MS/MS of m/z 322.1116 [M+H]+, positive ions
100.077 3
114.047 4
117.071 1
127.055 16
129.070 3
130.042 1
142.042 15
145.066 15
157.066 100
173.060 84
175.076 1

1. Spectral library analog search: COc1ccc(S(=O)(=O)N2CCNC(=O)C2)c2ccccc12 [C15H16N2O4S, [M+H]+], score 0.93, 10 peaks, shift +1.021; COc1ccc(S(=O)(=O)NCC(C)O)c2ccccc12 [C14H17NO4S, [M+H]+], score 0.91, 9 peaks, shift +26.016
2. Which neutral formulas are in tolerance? C8H21ClFN5O3S (+1.7 ppm), C16H19NO4S (+2.6 ppm), C9H22ClFN3O4P (+7.1 ppm); 51 CHNOPSFCl formulas within 10 ppm
3. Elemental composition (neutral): C16H19NO4S
4. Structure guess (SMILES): O=S(=O)(c1ccc(OC)c2ccccc12)N1CCC(CO)C1
5. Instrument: Bruker timsTOF Pro 2
6. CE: 40 eV
7. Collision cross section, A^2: 168.3
